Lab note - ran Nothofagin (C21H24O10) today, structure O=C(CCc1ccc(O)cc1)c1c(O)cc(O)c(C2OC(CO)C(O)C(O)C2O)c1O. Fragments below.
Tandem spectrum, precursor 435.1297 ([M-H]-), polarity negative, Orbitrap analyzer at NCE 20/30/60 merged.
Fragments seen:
[81.0347 6.5] C5H5O-
[93.0348 3.6] C6H5O-
[95.0505 6.3] C6H7O-
[97.0298 3.5] C5H5O2-
[99.0454 3.1] C5H7O2-
[119.0506 4.9] C8H7O-
[123.0455 12.7] C7H7O2-
[125.0246 16.5] C6H5O3-
[137.0611 12.2] C8H9O2-
[139.0405 2.6] C7H7O3-
[165.0559 6.7] C9H9O3-
[167.0351 36.4] C8H7O4-
[179.0353 8.7] C9H7O4-
[189.0561 3.6] C11H9O3-
[197.0450 2.3] C9H9O5-
[209.0453 8.2] C10H9O5-
[273.0761 7.9] C15H13O5-
[315.0863 100.0]
[345.0969 23.1] C18H17O7-
[435.1292 3.4] C21H23O10-
